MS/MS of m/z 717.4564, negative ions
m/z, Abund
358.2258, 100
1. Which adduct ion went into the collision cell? [2M-H]-
2. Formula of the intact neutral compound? C19H29N5O2
3. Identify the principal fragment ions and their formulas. 358.2258 C19H28N5O2-
4. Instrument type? Bruker timsTOF Pro 2
5. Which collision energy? 40 eV
6. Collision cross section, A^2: 266.9
